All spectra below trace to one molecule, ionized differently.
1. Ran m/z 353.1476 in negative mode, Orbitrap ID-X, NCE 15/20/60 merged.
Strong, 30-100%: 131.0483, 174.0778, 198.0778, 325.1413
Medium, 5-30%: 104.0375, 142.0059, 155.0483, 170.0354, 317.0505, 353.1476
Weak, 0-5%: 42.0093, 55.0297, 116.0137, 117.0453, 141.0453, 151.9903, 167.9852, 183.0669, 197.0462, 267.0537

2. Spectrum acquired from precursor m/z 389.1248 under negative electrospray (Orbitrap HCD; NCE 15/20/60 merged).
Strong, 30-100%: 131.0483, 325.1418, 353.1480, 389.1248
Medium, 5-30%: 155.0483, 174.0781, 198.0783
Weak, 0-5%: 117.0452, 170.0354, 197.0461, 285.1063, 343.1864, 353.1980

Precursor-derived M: 354.1549 from 353.1476 as [M-H]-; 354.1554 from 389.1248 as [M+Cl]-.
Formula: C16H18N8O2
Fragments: from the [M-H]- precursor, 174.0778 C8H8N5-, 170.0354 C9H4N3O-, 131.0483 C7H5N3-, 117.0453 C7H5N2-, 104.0375 C6H4N2-
Smiles: Cn1nnnc1-c1cccc(NC(=O)c2cn(CC3(C)COC3)nn2)c1
